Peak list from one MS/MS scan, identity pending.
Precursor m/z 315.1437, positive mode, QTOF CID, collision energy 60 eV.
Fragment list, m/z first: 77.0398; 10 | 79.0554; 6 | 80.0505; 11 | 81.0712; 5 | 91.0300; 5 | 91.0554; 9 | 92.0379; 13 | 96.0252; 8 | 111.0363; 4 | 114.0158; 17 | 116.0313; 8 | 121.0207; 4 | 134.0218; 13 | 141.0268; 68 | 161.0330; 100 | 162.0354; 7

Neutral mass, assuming [M+H]+: 315.1437 - 1.0073 = 314.1364 Da.
Mass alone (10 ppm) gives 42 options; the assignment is C14H17F3N4O, error +3.1 ppm, RDBE 7.
Candidate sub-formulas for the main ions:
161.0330 C6H4F3N2+, loss of C8H14N2O
81.0712 C6H9+, loss of C8H9F3N4O
Substructure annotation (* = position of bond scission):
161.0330 *c1nc(C)cc(C(F)(F)F)n1
These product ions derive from C1N(C(=O)c2nc(C)cc(C(F)(F)F)n2)CC(N)C12CCC2, molecular formula C14H17F3N4O.
